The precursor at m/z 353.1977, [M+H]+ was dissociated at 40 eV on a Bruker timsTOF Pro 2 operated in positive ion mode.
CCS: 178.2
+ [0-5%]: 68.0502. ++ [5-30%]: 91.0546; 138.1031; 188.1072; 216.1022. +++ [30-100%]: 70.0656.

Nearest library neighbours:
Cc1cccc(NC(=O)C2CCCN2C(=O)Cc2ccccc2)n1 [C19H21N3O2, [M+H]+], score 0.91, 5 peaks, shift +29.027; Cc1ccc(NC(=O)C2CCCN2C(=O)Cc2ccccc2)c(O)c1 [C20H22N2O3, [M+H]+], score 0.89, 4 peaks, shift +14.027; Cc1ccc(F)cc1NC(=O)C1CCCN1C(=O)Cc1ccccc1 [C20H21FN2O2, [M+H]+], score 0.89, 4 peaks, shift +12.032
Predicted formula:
C20H24N4O2
To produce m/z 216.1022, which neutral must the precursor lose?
C7H11N3
Which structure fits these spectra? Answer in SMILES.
O=C(C1CCCN1C(=O)Cc1ccccc1)N1CCC(n2cccn2)C1
